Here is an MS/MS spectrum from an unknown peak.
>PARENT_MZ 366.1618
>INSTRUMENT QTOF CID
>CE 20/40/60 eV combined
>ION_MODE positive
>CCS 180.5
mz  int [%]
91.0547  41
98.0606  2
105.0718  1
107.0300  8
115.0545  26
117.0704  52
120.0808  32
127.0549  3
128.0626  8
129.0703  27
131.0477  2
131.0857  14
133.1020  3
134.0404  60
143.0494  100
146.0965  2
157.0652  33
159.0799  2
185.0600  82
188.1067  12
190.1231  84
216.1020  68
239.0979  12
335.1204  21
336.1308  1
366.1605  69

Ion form [M+H]+; neutral M computed as 366.1618 - 1.0073 = 365.1545.
73 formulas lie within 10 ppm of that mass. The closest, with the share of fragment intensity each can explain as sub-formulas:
C14H20FN9S -0.3 ppm, 100%
C21H20FN3O2 +1.6 ppm, 100%
C11H18F3N9O2 +2.7 ppm, 100%
Fragment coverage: C21H20FN3O2 equals C14H20FN9S. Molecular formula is C21H20FN3O2 (+1.6 ppm, RDBE 13).
Proposed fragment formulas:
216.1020 C13H14NO2+, loss of C8H7FN2
190.1231 C12H16NO+, loss of C9H5FN2O
185.0600 C12H9O2+, loss of C9H12FN3
143.0494 C10H7O+, loss of C11H14FN3O
134.0404 C8H5FN+, loss of C13H16N2O2
Structural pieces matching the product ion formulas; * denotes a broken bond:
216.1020 *C(=O)C1CCC(=O)N(C)C1c1ccccc1
190.1231 *C1CCC(=O)N(C)C1c1ccccc1
134.0404 *Cc1cc(C#N)ccc1F
Solution: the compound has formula C21H20FN3O2 and SMILES CN1C(=O)CCC(C(=O)NCc2cc(C#N)ccc2F)C1c1ccccc1.
